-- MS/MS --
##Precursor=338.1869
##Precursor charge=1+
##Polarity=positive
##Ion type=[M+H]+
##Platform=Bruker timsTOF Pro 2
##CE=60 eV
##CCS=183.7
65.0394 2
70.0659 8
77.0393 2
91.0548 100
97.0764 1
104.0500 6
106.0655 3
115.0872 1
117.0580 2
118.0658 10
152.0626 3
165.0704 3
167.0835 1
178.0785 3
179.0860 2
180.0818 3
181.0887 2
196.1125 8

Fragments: 196.1125 C14H14N+; 118.0658 C8H8N+; 104.0500 C7H6N+; 91.0548 C7H7+; 70.0659 C4H8N+
Diagnostic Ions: 91.0548 = benzyl/tropylium
Formula: C20H23N3O2
Rdbe: 11
Name: 2-[benzyl(phenyl)amino]-N-(2-oxopiperidin-3-yl)acetamide
Smiles: O=C(CN(Cc1ccccc1)c1ccccc1)NC1CCCNC1=O
